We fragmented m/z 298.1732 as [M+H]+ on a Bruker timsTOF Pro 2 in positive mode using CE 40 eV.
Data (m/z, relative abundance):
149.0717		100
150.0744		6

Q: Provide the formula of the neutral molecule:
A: C15H21F2N3O
Q: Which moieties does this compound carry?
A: amide; pyrazole
Q: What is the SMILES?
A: C1(C(F)F)CCC(NC(=O)c2cc(C3CC3)n(C)n2)CC1
